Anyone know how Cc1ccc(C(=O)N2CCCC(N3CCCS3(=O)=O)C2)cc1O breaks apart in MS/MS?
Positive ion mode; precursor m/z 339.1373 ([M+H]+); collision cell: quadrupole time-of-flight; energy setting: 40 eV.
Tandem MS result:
77.0400 5 C6H5+
79.0553 4 C6H7+
107.0500 15 C7H7O+
135.0448 100 C8H7O2+
CCS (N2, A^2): 175.5
